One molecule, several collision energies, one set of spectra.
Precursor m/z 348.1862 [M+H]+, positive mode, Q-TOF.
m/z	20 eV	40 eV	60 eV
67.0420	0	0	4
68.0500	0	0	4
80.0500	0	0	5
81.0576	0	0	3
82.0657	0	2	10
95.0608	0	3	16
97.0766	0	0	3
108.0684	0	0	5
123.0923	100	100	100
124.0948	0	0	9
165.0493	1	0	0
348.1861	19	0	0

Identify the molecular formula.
C17H25N5OS
SMILES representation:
CC(=O)NC1(c2nc(C)cs2)CCN(Cc2cn(C)nc2CC)C1
